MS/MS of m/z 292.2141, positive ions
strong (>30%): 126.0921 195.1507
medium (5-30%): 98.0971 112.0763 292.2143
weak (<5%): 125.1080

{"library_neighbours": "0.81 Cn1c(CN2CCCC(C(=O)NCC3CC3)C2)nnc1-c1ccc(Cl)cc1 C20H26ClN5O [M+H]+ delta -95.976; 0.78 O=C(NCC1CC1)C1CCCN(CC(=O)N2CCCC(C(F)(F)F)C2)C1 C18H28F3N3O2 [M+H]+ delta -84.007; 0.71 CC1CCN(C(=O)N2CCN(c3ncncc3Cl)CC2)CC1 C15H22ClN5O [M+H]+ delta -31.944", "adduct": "[M+H]+", "formula": "C15H25N5O", "precursor_ion": "C15H26N5O+", "fragments": "195.1507 C11H19N2O+; 126.0921 C7H12NO+; 98.0971 C6H12N+", "smiles": "CCc1nncn1CCNC(=O)C1CCCNC1C1CC1", "instrument": "Bruker timsTOF Pro 2", "collision_energy": "stepped 20/40/60 eV", "ccs": "170.2"}
